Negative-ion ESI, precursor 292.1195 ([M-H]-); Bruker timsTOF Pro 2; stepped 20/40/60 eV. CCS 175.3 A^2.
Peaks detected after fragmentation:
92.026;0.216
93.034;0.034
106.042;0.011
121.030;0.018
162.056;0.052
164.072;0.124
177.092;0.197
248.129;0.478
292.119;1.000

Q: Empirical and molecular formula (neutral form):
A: C15H19NO5
Q: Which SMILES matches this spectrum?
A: CC(NC(=O)c1cccc(OCC2CCCO2)c1)C(=O)O
